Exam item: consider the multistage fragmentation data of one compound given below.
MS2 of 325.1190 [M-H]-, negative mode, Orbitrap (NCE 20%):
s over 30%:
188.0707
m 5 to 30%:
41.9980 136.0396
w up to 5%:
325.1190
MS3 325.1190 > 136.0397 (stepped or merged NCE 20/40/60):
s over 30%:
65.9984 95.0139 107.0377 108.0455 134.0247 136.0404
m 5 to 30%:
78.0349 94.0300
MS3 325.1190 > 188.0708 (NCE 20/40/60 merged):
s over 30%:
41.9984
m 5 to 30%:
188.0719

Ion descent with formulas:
C18H17N2O4- -(C11H11NO2)-> C7H6NO2-
C18H17N2O4- -(C7H7NO2)-> C11H10NO2-
Top-ranked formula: C18H18N2O4. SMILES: O=C(NCC1(O)CCc2ccccc21)Nc1ccc2c(c1)OCO2.
